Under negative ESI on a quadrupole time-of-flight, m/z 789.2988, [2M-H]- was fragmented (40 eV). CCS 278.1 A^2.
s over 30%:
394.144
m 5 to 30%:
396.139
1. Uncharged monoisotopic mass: 395.1513
2. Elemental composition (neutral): C21H22ClN5O
